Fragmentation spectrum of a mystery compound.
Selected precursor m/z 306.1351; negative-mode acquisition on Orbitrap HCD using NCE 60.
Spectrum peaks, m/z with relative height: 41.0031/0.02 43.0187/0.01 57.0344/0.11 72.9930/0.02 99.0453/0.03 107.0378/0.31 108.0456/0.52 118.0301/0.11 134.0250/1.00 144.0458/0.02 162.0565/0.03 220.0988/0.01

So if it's [M-H]-, the molecule itself is 306.1351 + 1.0073 = 307.1424 Da.
12 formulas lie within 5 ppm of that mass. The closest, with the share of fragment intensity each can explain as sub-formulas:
C9H21N7O3S -0.9 ppm, 47%
C16H21NO5 +1.3 ppm, 100%
C13H22FNO6 -2.4 ppm, 47%
C17H17N5O -3.0 ppm, 50%
C16H21NO5 explains m/z 134.0250 as C7H4NO2-, a fragment for which C17H17N5O has no subformula.
Preferred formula C16H21NO5 -- +1.3 ppm, RDBE 7, strongest fragment support.
The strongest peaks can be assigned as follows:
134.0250 C7H4NO2-, loss of C9H16O3
118.0301 C7H4NO-, loss of C9H16O4
108.0456 C6H6NO-, loss of C10H14O4
107.0378 C6H5NO-, loss of C10H15O4
57.0344 C3H5O-, loss of C13H15NO4
Q: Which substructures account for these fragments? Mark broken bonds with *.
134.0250 *Oc1ccccc1NC(*)=O
118.0301 *C(=O)Nc1ccccc1*
108.0456 *Nc1ccccc1O*
107.0378 *Nc1ccccc1O*
Answer: rac-(2R,3R,5R)-3-methyl-5-[(2-propoxyphenyl)carbamoyl]oxolane-2-carboxylic acid; C16H21NO5; C1(C(=O)Nc2ccccc2OCCC)CC(C)C(C(=O)O)O1
